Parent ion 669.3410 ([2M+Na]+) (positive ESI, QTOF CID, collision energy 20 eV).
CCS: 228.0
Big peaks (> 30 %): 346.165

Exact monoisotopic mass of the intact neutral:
323.1758
Assigned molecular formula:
C15H22FN5O2
How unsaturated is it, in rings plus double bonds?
7
